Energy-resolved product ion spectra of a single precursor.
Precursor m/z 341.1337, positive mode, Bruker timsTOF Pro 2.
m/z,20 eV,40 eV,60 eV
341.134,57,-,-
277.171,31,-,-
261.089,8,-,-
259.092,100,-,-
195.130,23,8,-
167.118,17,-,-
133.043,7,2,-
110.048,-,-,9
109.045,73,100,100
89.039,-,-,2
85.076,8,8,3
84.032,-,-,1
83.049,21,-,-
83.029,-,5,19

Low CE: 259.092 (C11H16FN2O2S+) most intense. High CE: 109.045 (C7H6F+) most intense.
Adduct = [M+H]+
Formula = C16H21FN2O3S
Smiles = O=C(C1CCC1)N1CCN(S(=O)(=O)Cc2cccc(F)c2)CC1
